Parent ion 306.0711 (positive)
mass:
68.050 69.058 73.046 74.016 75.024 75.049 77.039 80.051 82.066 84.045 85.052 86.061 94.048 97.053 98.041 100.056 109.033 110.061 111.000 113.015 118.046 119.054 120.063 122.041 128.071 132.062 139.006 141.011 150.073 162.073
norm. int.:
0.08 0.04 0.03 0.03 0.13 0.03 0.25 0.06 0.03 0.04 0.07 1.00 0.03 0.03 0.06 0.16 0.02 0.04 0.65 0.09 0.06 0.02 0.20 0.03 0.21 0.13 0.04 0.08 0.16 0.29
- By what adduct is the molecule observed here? [M+H]+
- Neutral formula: C13H14ClF2NO3
- Looking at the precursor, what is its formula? C13H15ClF2NO3+
- In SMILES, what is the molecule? O=C(COc1ccc(Cl)cc1)N1CCC(O)(C(F)F)C1
- Name: 2-(4-chlorophenoxy)-1-[3-(difluoromethyl)-3-hydroxypyrrolidin-1-yl]ethan-1-one
- Instrument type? Bruker timsTOF Pro 2
- Energy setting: 60 eV
- CCS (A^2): 170.6
